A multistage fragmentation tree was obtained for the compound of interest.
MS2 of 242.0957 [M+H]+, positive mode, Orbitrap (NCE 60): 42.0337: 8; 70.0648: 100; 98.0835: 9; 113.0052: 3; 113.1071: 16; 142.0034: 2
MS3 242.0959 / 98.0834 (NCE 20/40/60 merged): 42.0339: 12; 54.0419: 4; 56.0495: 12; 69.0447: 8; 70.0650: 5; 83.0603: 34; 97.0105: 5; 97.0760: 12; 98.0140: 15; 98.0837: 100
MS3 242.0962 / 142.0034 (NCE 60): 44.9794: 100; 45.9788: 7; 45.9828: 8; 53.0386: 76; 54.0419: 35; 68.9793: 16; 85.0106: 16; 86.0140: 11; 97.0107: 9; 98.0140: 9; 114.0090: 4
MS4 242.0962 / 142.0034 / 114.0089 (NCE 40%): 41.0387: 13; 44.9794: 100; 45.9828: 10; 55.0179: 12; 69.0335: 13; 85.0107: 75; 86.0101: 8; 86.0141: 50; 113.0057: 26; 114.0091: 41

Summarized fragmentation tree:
C10H16N3O2S+, minus C5H6NO2S gives C5H10N2+
{"formula": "C10H15N3O2S", "smiles": "CN1CCN(Cc2nc(C(=O)O)cs2)CC1"}
